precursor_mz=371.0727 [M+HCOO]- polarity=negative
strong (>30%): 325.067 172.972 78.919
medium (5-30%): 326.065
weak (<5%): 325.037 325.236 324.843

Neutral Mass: 326.0742
Formula: C13H19BrN4O
Neutral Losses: CH2O2 (formic acid from the adduct) to 325.067
Diagnostic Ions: 78.919 = bromide
Smiles: Cn1ncc(Br)c1CC(=O)NC1CC(N)C12CCC2
Instrument: Bruker timsTOF Pro 2
Collision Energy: stepped 20/40/60 eV
Ccs: 178.4
